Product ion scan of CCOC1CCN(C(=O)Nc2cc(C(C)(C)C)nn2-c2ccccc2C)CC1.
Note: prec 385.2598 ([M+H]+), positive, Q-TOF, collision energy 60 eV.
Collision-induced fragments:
130.066 (12.0%)
157.075 (12.9%) [C10H9N2+]
200.083 (100.0%) [C11H10N3O+]
226.098 (25.1%) [C13H12N3O+]
240.114 (48.3%) [C14H14N3O+]
241.121 (33.0%)
256.145 (55.9%) [C15H18N3O+]
